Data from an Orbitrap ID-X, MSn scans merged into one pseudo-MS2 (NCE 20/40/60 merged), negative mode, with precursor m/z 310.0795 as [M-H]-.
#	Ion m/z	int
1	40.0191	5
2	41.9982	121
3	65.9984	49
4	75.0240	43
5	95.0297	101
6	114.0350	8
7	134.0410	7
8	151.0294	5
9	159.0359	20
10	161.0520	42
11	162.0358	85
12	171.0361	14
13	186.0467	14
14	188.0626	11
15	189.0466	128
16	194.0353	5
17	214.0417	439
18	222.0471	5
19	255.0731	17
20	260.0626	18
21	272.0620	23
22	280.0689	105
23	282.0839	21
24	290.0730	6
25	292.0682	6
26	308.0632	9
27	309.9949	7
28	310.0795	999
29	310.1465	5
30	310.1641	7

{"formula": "C17H11F2N3O", "smiles": "O=C(Nc1cnc(-c2ccc(F)cc2)nc1)c1ccc(F)cc1", "name": "4-fluoro-N-[2-(4-fluorophenyl)pyrimidin-5-yl]benzamide"}
